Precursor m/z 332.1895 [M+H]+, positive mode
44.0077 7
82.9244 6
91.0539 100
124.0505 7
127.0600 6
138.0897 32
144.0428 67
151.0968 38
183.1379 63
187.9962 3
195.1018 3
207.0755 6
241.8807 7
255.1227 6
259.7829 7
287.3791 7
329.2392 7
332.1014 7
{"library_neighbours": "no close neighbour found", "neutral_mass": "331.1817", "candidate_formulas": "C16H29NO4S (+1.5 ppm), C14H28F3NO2S (+8.9 ppm), C12H25N7O2S (+9.6 ppm); 23 CHNOPSFCl formulas within 10 ppm", "formula": "C16H29NO4S", "precursor_ion": "C16H30NO4S+", "groups": "amide, sulfone", "smiles": "CC1CCCCC1OCCNC(=O)C1(S(C)(=O)=O)CCCC1", "instrument": "Bruker timsTOF Pro 2", "collision_energy": "20/40/60 eV combined", "ccs": "189.6"}
